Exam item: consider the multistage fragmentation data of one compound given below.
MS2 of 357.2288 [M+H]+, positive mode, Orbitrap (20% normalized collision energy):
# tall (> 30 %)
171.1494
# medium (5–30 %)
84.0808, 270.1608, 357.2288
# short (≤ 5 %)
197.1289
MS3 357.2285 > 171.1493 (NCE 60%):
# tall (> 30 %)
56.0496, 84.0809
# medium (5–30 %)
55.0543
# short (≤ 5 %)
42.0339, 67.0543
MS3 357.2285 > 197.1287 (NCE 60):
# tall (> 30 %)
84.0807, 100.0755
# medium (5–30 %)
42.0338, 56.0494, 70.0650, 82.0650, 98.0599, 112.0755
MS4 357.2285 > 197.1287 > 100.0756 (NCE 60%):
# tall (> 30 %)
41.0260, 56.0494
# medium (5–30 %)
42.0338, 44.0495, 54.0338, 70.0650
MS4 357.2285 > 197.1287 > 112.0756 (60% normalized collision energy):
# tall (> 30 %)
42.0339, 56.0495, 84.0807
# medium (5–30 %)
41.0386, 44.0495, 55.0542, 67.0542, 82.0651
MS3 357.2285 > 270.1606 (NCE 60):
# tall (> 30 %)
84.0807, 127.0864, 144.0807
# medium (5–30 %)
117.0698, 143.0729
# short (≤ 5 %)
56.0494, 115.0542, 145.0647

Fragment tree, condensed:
C20H29N4O2+ -(C11H10N2O)-> C9H19N2O+
C20H29N4O2+ -(C10H12N2)-> C10H17N2O2+ -(C5H7NO)-> C5H10NO+
C20H29N4O2+ -(C10H12N2)-> C10H17N2O2+ -(C4H7NO)-> C6H10NO+
C20H29N4O2+ -(C4H9NO)-> C16H20N3O+
Formula: C20H28N4O2
Can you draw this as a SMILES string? O=C(NCCc1c[nH]c2ccccc12)N1CCCC1CN1CCOCC1
